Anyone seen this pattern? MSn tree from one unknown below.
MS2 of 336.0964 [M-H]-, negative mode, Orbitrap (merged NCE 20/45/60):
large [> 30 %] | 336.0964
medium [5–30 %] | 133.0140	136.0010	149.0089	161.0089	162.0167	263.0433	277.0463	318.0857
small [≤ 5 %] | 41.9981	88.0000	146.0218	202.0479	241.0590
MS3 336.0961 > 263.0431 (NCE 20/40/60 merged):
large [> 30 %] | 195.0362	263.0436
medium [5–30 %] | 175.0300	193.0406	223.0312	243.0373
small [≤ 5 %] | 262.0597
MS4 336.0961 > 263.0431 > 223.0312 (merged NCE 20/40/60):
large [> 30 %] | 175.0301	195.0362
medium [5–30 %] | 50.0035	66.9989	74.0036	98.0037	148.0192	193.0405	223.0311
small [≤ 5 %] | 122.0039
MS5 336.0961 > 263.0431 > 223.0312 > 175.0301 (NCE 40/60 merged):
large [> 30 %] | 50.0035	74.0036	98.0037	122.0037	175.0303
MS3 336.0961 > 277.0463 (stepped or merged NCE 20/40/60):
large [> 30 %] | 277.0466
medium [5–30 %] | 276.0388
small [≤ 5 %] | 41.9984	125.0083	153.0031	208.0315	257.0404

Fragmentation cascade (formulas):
C16H13F3N3O2- -(C3H7O)-> C13H6F3N3O-
FORMULA: C16H14F3N3O2
SMILES: O=C(c1cc(C(F)(F)F)c[nH]c1=O)N(Cc1ccccn1)C1CC1
